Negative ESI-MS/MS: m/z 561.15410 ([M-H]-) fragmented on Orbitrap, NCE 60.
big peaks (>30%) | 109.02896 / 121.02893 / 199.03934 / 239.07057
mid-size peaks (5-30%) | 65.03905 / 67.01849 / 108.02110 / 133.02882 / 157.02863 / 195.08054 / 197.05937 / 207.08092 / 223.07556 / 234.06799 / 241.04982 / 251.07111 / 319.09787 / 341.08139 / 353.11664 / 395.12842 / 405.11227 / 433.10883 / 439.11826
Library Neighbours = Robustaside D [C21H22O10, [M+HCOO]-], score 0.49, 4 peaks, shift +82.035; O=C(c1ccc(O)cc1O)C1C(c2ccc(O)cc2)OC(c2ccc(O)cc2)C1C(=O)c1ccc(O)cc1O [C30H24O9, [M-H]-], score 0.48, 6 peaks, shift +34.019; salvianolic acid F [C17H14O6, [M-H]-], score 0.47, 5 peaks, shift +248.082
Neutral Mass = 562.1628
Formula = C34H26O8
Np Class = Shikimates and Phenylpropanoids; Isoflavonoids; 2-arylbenzofurans
Smiles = CC1=CC2c3c(O)cc(-c4cc5ccc(O)cc5o4)cc3OC3(c4ccc(O)cc4O)Oc4cc(O)ccc4C(C1)C23
Name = Albanol A
Reported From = Morus alba, Morus lhou, Sorocea bonplandii, Sorocea hilarii and 4 more
